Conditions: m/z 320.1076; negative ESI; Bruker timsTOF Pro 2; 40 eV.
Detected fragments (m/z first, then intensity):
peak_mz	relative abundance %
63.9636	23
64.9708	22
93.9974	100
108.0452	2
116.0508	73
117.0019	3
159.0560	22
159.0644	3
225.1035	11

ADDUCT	[M-H]-
FORMULA	C15H19N3O3S
NAME	1-[1-(1H-indole-2-carbonyl)pyrrolidin-2-yl]-N-methylmethanesulfonamide
SMILES	CNS(=O)(=O)CC1CCCN1C(=O)c1cc2ccccc2[nH]1
